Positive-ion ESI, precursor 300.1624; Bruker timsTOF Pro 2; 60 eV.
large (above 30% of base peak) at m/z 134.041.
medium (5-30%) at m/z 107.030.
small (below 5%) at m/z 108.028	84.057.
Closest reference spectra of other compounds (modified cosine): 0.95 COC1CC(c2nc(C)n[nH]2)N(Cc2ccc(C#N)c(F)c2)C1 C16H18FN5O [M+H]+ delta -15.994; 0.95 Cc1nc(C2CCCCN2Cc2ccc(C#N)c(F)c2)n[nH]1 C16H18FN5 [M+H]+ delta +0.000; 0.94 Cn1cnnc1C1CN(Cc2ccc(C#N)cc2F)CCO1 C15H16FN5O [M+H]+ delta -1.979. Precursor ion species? [M+H]+. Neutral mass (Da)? 299.1546. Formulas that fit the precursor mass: C16H18FN5 (+1.7 ppm), C9H26N5O2PS (+2.1 ppm), C13H19F2N5O (-2.1 ppm), C12H24ClF2N3O (-8.3 ppm); 24 CHNOPSFCl formulas within 10 ppm. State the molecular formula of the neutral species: C16H18FN5. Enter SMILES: Cc1nc(C2CCCCN2Cc2ccc(C#N)cc2F)n[nH]1.
